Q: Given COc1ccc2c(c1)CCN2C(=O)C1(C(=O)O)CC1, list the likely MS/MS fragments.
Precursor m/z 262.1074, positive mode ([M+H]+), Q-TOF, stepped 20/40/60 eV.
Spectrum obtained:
# +++ [above 30% of base peak]
113.0239	134.0605	149.0838	150.0920	244.0968
# ++ [5-30%]
95.0131	105.0579	106.0659	117.0580	119.0735	133.0527	148.0763	176.0707	201.0780	229.0735	262.1079
CCS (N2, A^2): 157.5
